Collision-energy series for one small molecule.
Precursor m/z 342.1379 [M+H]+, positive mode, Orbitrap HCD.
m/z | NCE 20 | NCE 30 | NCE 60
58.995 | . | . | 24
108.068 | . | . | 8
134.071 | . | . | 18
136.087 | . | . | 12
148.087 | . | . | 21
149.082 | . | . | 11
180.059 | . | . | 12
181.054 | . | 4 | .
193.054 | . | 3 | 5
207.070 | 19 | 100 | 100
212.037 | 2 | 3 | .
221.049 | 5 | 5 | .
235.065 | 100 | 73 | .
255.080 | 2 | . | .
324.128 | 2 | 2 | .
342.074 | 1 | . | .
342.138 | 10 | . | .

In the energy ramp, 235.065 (C10H11N4OS+) starts as the base peak and 207.070 (C9H11N4S+) ends as it.
Q: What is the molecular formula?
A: C17H19N5OS
Q: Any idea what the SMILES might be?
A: Cc1ccc(NC(=O)C(C)Sc2nc3nc(C)cc(C)n3n2)cc1
